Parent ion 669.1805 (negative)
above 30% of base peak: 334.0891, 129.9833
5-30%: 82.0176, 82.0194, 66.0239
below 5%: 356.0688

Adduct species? [2M-H]-. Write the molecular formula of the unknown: C15H17N3O4S. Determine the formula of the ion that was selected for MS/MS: C30H33N6O8S2-. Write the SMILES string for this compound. O=C(O)CCC1Cc2ccccc2N(S(=O)(=O)c2c[nH]cn2)C1. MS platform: Bruker timsTOF Pro 2. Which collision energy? 60 eV. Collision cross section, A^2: 244.2.
